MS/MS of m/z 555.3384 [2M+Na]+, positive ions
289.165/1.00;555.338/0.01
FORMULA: C13H22N4O2
RDBE: 5
INSTRUMENT: Bruker timsTOF Pro 2
COLLISION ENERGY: 20 eV
CCS: 234.8
